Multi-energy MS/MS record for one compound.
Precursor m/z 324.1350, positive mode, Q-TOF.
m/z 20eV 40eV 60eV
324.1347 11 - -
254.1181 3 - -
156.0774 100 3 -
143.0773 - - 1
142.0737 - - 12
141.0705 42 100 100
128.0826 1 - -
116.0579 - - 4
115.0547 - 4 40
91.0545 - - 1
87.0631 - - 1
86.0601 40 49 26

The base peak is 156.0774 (C6H10N3O2+) when the collision energy is low and 141.0705 (C11H9+) when it is high.
- State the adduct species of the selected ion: [M+H]+
- Fragment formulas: 156.0774 C6H10N3O2+; 141.0705 C11H9+; 86.0601 C4H8NO+
- Which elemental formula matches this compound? C18H17N3O3
- Give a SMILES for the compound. O=C(Cc1ccc2ccccc2c1)N1CCOCC1c1ncon1
